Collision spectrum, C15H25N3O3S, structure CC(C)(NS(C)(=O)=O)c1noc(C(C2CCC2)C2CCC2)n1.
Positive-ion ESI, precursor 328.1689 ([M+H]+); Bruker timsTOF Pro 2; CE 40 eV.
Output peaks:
Abundant (>30%) at m/z 81.070 [C6H9+] 233.165 [C14H21N2O+].
Less abundant (5-30%) at m/z 67.055 [C5H7+] 79.055 [C6H7+] 95.086 [C7H11+] 111.056 [C5H7N2O+] 136.043 [C4H10NO2S+].
Low abundance (<5%) at m/z 205.135 [C12H17N2O+].
Collision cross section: 174.4
